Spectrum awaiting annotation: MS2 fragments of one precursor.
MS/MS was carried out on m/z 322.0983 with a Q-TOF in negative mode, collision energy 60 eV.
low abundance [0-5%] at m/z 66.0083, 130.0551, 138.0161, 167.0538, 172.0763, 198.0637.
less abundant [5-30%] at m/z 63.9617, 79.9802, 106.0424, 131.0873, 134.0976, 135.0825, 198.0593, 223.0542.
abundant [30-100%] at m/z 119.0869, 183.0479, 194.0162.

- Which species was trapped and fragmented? [M-H]-
- Write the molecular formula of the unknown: C13H17N5O3S
- Which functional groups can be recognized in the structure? amide, aniline nitrogen, sulfonamide, benzene ring
- SMILES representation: CCCc1ccc(S(=O)(=O)Nc2[nH]nnc2C(=O)NC)cc1
